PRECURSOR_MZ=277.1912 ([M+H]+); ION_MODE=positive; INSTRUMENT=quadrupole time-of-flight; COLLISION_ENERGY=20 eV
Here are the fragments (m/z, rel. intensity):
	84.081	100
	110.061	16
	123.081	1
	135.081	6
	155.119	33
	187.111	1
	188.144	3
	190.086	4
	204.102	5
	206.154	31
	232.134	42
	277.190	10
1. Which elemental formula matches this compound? C16H24N2O2
2. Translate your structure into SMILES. c1(C)ccc(C)cc1OC1CCN(C(=O)NCC)CC1
